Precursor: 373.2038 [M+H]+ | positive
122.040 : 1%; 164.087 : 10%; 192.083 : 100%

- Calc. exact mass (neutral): 372.1962
- Formulas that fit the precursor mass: C20H25FN4O2 (+1.0 ppm), C15H28F4N4S (-1.5 ppm), C17H26F2N4O3 (-2.1 ppm), C12H24N10O4 (-4.5 ppm), C13H30FN4O5P (+7.4 ppm); 65 CHNOPSFCl formulas within 10 ppm
- Provide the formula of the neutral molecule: C20H25FN4O2
- Assign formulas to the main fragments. 192.083 C11H11FNO+, 164.087 C10H11FN+
- Functional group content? amide; aniline nitrogen; benzene ring; pyrrolidine; aryl fluoride
- Elucidated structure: CCc1n[nH]c(=O)c(CNC(=O)c2ccc(N3CCCC3)c(F)c2)c1CC
- Identified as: N-[(5,6-diethyl-3-oxo-2,3-dihydropyridazin-4-yl)methyl]-3-fluoro-4-(pyrrolidin-1-yl)benzamide
- Instrument: Bruker timsTOF Pro 2
- CE: 40 eV
- Collision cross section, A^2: 196.8
